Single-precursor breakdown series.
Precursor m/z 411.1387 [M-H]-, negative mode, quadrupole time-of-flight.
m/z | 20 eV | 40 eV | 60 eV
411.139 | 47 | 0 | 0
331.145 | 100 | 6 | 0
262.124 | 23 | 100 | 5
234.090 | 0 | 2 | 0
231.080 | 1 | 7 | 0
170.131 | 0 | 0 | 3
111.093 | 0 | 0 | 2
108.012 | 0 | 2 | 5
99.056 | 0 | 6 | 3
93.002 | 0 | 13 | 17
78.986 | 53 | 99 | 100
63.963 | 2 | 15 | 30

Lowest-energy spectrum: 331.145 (C13H23N4O4S-) on top. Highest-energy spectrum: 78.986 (CH3O2S-) on top.
1. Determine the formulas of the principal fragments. 331.145 C13H23N4O4S-, 262.124 C10H20N3O3S-, 93.002 C2H5O2S-, 78.986 CH3O2S-, 63.963 O2S-
2. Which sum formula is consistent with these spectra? C14H28N4O6S2
3. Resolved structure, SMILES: CCS(=O)(=O)NCC(=O)N1CCCC1CN(C)C(=O)CN(C)S(C)(=O)=O
4. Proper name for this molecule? N-{[(2R)-1-(2-ethanesulfonamidoacetyl)pyrrolidin-2-yl]methyl}-N-methyl-2-(N-methylmethanesulfonamido)acetamide
